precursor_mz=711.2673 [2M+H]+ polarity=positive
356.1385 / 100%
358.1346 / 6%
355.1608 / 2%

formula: C16H22ClN3O4
instrument: Bruker timsTOF Pro 2
collision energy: 20 eV
ccs: 251.7
